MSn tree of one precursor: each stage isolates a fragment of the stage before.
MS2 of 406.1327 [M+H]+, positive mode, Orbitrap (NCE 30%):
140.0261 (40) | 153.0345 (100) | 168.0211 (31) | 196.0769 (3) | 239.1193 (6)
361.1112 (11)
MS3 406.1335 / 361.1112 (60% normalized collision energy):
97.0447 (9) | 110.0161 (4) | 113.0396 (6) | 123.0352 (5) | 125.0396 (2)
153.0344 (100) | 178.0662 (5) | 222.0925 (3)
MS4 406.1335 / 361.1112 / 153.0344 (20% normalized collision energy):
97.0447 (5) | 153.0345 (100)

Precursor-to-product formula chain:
C20H22ClFN3O3+, minus CH3NO gives C19H19ClFN2O2+, minus C11H13ClN2 gives C8H6FO2+
{"formula": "C20H21ClFN3O3", "smiles": "COc1ccc(F)cc1C(=O)N1CCN(C(C(N)=O)c2ccc(Cl)cc2)CC1"}
